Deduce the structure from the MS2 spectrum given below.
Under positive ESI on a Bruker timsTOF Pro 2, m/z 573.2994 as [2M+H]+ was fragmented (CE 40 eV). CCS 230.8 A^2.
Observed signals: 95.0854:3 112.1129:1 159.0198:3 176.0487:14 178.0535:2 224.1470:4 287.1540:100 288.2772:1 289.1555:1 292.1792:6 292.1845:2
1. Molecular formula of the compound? C12H22N4O2S
2. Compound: N-[2-(aminomethyl)cyclohexyl]-1,2-dimethyl-1H-imidazole-4-sulfonamide
3. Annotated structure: Cc1nc(S(=O)(=O)NC2CCCCC2CN)cn1C
